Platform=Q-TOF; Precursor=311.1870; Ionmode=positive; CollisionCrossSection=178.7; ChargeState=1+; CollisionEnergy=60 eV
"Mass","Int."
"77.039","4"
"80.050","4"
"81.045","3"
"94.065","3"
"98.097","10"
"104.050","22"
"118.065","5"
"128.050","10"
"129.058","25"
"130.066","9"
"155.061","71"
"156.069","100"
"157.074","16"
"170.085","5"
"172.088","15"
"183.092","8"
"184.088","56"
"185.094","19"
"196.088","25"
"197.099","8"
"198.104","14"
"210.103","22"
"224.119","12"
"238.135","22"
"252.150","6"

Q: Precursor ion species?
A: [M+H]+
Q: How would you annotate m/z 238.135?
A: C15H16N3+
Q: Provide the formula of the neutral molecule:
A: C18H22N4O
Q: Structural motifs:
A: amide, aniline nitrogen, benzene ring, piperidine, pyrimidine
Q: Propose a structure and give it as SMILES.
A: CC(=O)NCC1CCN(c2ccnc(-c3ccccc3)n2)CC1
Q: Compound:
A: N-{[1-(2-phenylpyrimidin-4-yl)piperidin-4-yl]methyl}acetamide
